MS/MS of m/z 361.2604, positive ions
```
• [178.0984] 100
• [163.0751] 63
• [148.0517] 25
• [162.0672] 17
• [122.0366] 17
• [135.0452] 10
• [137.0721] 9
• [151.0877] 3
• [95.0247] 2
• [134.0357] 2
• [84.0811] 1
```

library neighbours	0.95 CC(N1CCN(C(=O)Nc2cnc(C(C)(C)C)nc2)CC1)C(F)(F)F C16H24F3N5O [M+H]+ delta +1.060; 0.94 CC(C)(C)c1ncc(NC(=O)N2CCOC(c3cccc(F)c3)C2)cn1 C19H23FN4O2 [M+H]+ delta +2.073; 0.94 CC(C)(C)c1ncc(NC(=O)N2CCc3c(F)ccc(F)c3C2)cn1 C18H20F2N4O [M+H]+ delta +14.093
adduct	[M+H]+
neutral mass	360.2525
formula	C20H32N4O2
groups	urea, piperidine, pyrimidine
smiles	CC(C)(C)c1ncc(NC(=O)N2CCC(OCC3CCCC3)CC2)cn1
name	N-(2-tert-butylpyrimidin-5-yl)-4-(cyclopentylmethoxy)piperidine-1-carboxamide
instrument	Bruker timsTOF Pro 2
collision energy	60 eV
ccs	207.0
